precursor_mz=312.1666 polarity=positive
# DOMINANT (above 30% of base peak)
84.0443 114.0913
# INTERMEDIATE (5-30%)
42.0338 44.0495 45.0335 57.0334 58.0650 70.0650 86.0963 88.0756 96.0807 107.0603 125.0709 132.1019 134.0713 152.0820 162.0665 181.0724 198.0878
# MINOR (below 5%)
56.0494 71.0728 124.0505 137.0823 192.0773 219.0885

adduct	[M+H]+
formula	C13H21N5O4
class	Purines and purine derivatives
smiles	C(C(O)Cn1cnc2c1c(=O)n(C)c(=O)n2C)N(C)CCO
name	Xanthinol
instrument	Orbitrap ID-X
collision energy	NCE 60%
